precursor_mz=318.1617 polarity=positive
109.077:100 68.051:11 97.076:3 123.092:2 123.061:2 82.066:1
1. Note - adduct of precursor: [M+H]+
2. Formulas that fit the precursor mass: C17H20FN3O2 (+1.5 ppm), C14H24ClF4N (+3.4 ppm), C15H25FNO3P (-3.7 ppm), C17H23N3OS (-5.5 ppm); 30 CHNOPSFCl formulas within 10 ppm
3. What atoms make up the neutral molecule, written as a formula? C17H20FN3O2
4. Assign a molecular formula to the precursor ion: C17H21FN3O2+
5. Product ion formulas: 109.077 C6H9N2+; 68.051 C4H6N+
6. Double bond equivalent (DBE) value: 9
7. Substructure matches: amide; benzene ring; pyrazole; aryl fluoride
8. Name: 3-(3,5-dimethyl-1H-pyrazol-4-yl)-1-(7-fluoro-2,3,4,5-tetrahydro-1,4-benzoxazepin-4-yl)propan-1-one
9. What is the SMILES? c1cc(F)cc2c1OCCN(C(=O)CCc1c(C)n[nH]c1C)C2
10. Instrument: Bruker timsTOF Pro 2
11. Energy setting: 60 eV
12. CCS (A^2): 169.0
